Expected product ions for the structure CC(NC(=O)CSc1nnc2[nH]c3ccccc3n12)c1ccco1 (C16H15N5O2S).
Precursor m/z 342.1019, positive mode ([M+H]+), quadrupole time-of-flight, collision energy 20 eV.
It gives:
intense [above 30% of base peak]: 95.0493 [C6H7O+]; 231.0341 [C10H7N4OS+]; 248.0607 [C10H10N5OS+]. moderate [5-30%]: 250.0577; 342.1022 [C16H16N5O2S+]. faint [below 5%]: 233.0303.
